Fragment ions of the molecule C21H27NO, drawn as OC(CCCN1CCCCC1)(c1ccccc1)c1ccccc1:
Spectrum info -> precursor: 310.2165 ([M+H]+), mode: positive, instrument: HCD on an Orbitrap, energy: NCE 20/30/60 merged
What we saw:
91.054|0.862(C7H7+)  98.096|0.073(C6H12N+)  124.112|0.059(C8H14N+)  128.062|0.183(C10H8+)  129.070|0.992(C10H9+)  207.117|0.057(C16H15+)  292.207|1.000(C21H26N+)  310.218|0.116(C21H28NO+)
